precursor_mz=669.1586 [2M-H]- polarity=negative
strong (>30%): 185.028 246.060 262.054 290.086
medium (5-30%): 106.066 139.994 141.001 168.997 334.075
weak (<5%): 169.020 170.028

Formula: C16H17NO5S
Fragments: 262.054 C13H12NO3S-; 246.060 C13H12NO2S-; 185.028 C8H9O3S-
Groups: carboxylic acid; aniline nitrogen; sulfonamide; benzene ring
Smiles: CCOc1ccc(S(=O)(=O)Nc2ccc(C)cc2)cc1C(=O)O
Instrument: Bruker timsTOF Pro 2
Collision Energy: 40 eV
Ccs: 242.3
